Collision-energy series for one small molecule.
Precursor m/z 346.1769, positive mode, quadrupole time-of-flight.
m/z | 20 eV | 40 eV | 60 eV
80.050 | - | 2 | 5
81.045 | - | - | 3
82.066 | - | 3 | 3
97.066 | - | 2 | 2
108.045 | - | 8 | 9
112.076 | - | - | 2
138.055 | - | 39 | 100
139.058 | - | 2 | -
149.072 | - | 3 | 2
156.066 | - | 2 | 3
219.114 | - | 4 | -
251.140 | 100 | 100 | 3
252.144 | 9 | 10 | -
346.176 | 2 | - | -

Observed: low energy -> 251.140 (C13H19N2O3+) base peak; high energy -> 138.055 (C7H8NO2+) base peak.
{"adduct": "[M+H]+", "formula": "C18H23N3O4", "smiles": "CCCc1cc(C(=O)N2CC(OC)CC2COc2cccnc2)no1"}
